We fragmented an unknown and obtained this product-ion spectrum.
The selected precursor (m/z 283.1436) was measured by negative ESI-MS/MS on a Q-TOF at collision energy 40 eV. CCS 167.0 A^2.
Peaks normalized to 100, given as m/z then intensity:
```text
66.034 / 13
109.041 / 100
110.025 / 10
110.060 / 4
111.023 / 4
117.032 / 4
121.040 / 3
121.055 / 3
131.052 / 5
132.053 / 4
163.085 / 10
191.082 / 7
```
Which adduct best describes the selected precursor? [M-H]-. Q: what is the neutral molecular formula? C17H20N2O2. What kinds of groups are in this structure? amide; alcohol; benzene ring; pyrrolidine. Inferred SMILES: C1CN(C(=O)c2ccc[nH]2)C(CO)(Cc2ccccc2)C1.
